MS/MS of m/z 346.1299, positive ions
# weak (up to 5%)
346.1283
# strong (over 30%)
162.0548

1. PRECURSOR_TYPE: [M+H]+
2. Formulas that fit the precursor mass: C19H15N5O2 (+0.1 ppm), C11H25ClN3O5P (+1.7 ppm), C11H19N7O4S (+2.0 ppm); 31 CHNOPSFCl formulas within 5 ppm
3. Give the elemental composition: C19H15N5O2
4. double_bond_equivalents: 15
5. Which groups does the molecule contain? amide, benzene ring, pyrazole
6. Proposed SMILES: c1ccc(NC(C)=O)cc1-c1nc(-c2cccc(-c3ccn[nH]3)c2)no1
7. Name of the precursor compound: N-(3-{3-[3-(1H-PYRAZOL-5-YL)PHENYL]-1,2,4-OXADIAZOL-5-YL}PHENYL)ACETAMIDE
8. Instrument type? Orbitrap ID-X
9. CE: NCE 20%
